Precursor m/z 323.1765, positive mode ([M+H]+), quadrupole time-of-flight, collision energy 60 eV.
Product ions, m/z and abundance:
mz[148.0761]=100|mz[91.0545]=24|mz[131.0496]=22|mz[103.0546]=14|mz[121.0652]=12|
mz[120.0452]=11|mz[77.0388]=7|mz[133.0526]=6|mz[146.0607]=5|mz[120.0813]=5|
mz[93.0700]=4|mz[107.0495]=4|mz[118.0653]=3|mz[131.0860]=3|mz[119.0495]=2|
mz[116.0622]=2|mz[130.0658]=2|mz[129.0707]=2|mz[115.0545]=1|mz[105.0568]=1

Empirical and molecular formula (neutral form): C20H22N2O2
Translate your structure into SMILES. O=C(C1NCCOc2ccccc21)N1CC(Cc2ccccc2)C1
